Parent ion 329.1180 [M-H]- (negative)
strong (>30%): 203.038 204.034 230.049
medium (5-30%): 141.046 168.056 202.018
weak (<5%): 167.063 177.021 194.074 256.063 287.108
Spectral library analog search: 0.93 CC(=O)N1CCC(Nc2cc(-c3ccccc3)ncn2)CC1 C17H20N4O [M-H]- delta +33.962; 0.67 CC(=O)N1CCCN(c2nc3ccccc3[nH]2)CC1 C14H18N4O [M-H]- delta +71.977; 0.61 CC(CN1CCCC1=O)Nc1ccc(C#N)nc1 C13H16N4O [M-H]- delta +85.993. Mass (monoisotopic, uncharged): 330.1247. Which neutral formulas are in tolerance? C17H19ClN4O (+1.6 ppm), C17H18F4O2 (+3.0 ppm), C16H24Cl2N2O (-3.9 ppm), C19H19FO4 (-4.4 ppm), C9H20F2N6O3S (-10.0 ppm); 65 CHNOPSFCl formulas within 10 ppm. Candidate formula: C17H19ClN4O. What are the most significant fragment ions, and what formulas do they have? 230.049 C12H9ClN3-, 204.034 C10H7ClN3-, 203.038 C11H8ClN2-. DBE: 10. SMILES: CC(=O)N1CCC(Nc2cc(-c3cccc(Cl)c3)ncn2)CC1. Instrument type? Bruker timsTOF Pro 2. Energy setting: 60 eV. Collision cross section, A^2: 186.1.
